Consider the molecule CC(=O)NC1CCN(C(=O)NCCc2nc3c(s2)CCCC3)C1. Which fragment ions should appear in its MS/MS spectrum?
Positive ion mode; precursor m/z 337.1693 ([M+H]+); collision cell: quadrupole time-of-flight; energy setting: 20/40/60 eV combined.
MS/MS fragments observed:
strong (>30%): 129.103 166.069 209.075
medium (5-30%): 70.066 79.055 138.038 153.062 211.072 337.170
weak (<5%): 77.039 87.092 113.043 125.030 168.066
